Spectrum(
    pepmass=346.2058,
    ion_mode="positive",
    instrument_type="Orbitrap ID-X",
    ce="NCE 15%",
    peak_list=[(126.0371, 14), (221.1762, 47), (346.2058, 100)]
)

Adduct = [M+H]+
Neutral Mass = 345.1987
Formula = C18H27N5S
Fragments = 221.1762 C12H21N4+; 126.0371 C6H8NS+
Smiles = Cc1nc(C)c(CN2CCN(c3ccc(C(C)(C)C)nn3)CC2)s1
